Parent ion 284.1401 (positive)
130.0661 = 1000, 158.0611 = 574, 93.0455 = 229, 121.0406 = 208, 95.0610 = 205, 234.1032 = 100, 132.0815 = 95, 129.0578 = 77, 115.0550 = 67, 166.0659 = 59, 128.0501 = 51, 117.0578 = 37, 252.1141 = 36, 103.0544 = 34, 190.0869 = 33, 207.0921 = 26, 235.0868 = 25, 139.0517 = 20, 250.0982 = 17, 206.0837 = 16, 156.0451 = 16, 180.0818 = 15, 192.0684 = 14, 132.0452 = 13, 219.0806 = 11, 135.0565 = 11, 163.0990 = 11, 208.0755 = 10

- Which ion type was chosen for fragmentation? [M+H]+
- What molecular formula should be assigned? C16H17N3O2
- Can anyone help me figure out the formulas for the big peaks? 158.0611 C10H8NO+, 130.0661 C9H8N+, 93.0455 C5H5N2+
- double_bond_equivalents: 10
- Which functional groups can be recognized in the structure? amide; methoxy; benzene ring
- What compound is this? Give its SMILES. COC1Cc2ccccc2N(C(=O)c2ccc(C)nn2)C1
- MS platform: Bruker timsTOF Pro 2
- Which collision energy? 40 eV
- CCS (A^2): 159.4
